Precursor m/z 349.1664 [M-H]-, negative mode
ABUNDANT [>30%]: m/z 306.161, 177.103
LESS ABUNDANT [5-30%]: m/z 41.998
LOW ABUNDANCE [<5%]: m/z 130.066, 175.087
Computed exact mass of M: 350.1743. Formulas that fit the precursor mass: C10H20F2N10O2 (-0.6 ppm), C20H22N4O2 (-1.7 ppm), C19H26O6 (+2.1 ppm), C17H23FN4O3 (-5.0 ppm); 24 CHNOPSFCl formulas within 5 ppm. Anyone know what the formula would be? C20H22N4O2. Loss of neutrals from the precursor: CHNO (isocyanic acid) to 306.161. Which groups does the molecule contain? amide; urea; benzene ring; indole. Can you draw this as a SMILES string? [nH]1cc(CC(NC(N)=O)C(=O)NC(C)c2ccccc2)c2ccccc12. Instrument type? Orbitrap ID-X. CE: 30% (normalized).
